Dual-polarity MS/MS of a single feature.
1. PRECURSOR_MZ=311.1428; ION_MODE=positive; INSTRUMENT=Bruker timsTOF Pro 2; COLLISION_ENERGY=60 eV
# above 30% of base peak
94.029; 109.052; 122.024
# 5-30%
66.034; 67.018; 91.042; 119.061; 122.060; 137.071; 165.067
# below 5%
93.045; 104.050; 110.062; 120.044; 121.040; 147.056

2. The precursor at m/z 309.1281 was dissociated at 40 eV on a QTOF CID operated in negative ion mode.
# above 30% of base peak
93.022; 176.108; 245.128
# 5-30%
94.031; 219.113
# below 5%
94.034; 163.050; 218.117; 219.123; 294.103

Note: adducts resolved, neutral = 310.1355 from 311.1428 as [M+H]+, 310.1354 from 309.1281 as [M-H]-.
{"formula": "C15H22N2O3S", "fragments": "from the [M+H]+ precursor, 165.067 C8H9N2O2+; 122.024 C6H4NO2+; 109.052 C6H7NO+; 94.029 C5H4NO+; 66.034 C4H4N+", "smiles": "CS(=O)CCNC(=O)c1ccnc(OC2CCCCC2)c1"}
